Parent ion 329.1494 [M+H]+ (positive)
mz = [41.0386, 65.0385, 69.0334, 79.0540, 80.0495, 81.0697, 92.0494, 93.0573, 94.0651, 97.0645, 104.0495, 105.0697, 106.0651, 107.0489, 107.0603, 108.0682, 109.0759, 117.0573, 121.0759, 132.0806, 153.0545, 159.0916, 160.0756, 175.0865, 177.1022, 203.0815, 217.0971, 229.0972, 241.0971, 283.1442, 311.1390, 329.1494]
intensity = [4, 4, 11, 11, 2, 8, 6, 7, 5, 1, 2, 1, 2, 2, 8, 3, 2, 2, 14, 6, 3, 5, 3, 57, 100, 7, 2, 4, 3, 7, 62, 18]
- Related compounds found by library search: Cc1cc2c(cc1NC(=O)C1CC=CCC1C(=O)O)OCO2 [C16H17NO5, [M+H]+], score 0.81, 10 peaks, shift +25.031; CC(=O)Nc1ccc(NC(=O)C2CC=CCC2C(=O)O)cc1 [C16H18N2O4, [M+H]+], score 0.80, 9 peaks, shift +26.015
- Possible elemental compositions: C16H22F2N2OS (+0.1 ppm), C18H20N2O4 (-0.6 ppm), C9H22FN6O4P (-0.9 ppm), C9H19F3N8S (+4.8 ppm); 26 CHNOPSFCl formulas within 5 ppm
- Deduce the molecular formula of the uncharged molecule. C18H20N2O4
- Total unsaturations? 10
- What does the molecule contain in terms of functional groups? carboxylic acid; amide; lactam; benzene ring
- Output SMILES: O=C(O)C1CC=CCC1C(=O)Nc1ccc(N2CCCC2=O)cc1
- Instrument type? Orbitrap ID-X, MSn scans merged into one pseudo-MS2
- Collision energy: NCE 15/20/30/40/60 merged
